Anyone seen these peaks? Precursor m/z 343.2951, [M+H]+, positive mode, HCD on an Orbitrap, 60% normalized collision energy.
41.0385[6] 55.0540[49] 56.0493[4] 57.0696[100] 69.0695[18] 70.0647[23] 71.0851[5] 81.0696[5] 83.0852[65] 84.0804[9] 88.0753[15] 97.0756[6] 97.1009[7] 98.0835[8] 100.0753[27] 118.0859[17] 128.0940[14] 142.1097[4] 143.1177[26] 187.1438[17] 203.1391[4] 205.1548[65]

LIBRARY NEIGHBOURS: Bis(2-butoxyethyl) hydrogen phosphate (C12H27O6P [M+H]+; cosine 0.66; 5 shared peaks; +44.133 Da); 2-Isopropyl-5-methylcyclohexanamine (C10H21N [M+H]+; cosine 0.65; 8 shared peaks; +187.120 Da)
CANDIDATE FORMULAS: C19H38N2O3 (-1.2 ppm)
FORMULA: C19H38N2O3
SMILES: CC(C)(C)C1CCC(OCC(O)CN2CCN(CCO)CC2)CC1
